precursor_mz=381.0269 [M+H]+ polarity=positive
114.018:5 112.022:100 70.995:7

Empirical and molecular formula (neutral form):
C16H17BrN2O2S
Hydrogen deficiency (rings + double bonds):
9
Report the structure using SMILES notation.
c1(CN2CC(C(=O)O)C(c3ccc(Br)cc3)C2)cnc(C)s1
Which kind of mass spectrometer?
Bruker timsTOF Pro 2
Energy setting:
40 eV
CCS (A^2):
182.9
